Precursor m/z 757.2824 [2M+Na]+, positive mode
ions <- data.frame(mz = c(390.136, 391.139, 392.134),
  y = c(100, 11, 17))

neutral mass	367.1463
formula	C18H23ClFN3O2
fragments	390.136 C18H23ClFN3NaO2+
instrument	Bruker timsTOF Pro 2
collision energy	60 eV
ccs	250.4
